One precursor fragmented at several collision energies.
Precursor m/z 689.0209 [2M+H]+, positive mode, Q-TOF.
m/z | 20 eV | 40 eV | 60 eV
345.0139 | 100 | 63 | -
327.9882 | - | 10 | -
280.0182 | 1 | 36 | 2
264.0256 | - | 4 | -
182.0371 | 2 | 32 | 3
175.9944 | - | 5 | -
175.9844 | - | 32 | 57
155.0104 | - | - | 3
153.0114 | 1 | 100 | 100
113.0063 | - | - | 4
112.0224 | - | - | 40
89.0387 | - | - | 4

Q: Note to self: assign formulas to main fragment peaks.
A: 182.0371 C9H9ClNO+, 175.9844 C5H6NO2S2+, 112.0224 C5H6NS+
Q: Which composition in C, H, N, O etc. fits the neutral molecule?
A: C13H13ClN2O3S2
Q: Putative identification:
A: 2-chloro-4-methyl-N-[(5-sulfamoylthiophen-2-yl)methyl]benzamide
Q: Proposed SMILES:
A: Cc1ccc(C(=O)NCc2ccc(S(N)(=O)=O)s2)c(Cl)c1
